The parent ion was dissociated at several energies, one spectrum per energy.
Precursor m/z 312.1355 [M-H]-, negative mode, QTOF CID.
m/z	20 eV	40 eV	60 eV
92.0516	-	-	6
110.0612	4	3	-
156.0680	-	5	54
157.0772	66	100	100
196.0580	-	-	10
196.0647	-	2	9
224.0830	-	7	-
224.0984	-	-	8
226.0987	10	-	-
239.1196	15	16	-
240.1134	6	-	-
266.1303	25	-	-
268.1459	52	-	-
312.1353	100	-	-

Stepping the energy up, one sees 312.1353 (C17H18N3O3-) lose its lead to 157.0772 (C10H9N2-).
{"formula": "C17H19N3O3", "smiles": "Cc1cc(C(=O)N2CCCC2(C)C(=O)O)ccc1-n1cccn1"}
